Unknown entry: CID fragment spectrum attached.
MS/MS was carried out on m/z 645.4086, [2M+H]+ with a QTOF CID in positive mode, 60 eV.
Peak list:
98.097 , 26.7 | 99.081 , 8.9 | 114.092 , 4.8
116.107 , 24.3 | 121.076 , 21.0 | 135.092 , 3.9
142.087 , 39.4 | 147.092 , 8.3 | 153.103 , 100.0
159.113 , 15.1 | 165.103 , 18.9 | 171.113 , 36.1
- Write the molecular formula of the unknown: C16H26N4O3
- Best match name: rac-3-hydroxy-2-methyl-N-{[(2R,3S)-2-(1H-pyrazol-4-yl)oxan-3-yl]methyl}piperidine-1-carboxamide
- Identify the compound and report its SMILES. CC1C(O)CCCN1C(=O)NCC1CCCOC1c1cn[nH]c1
